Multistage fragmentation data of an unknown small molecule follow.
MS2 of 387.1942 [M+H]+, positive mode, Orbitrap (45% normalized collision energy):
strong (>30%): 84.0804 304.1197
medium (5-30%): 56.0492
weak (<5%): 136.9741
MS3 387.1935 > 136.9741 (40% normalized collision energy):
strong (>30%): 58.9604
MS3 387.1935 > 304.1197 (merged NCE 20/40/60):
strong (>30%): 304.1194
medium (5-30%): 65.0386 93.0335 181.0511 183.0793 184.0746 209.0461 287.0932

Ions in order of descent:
C22H23N6O+ -(C5H9N)-> C17H14N5O+
Formula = C22H22N6O
Class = Diphenylethers
Name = Btk inhibitor 1
Smiles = Nc1ncnc2c1c(-c1ccc(Oc3ccccc3)cc1)nn2C1CCCNC1
